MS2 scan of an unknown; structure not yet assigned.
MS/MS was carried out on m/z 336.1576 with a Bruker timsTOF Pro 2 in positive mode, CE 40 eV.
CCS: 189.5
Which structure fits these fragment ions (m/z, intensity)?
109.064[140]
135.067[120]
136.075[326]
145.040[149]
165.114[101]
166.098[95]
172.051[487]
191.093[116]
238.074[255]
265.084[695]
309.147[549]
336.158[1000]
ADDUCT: [M+H]+
FORMULA: C17H17N7O
SMILES: O=C(Nc1cncnc1N1CCCC1)c1ccc(-n2cnnc2)cc1
